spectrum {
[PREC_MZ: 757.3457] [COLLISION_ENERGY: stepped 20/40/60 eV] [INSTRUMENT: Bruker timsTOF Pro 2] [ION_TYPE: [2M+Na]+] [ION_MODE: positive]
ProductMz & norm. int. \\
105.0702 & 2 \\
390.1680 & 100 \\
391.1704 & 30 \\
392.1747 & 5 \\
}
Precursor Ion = C44H50N2NaO8+
Formula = C22H25NO4
Groups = carboxylic acid, amide, benzene ring, pyrrolidine
Smiles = Cc1ccccc1COC(C)C(=O)N1CC(C(=O)O)C(c2ccccc2)C1
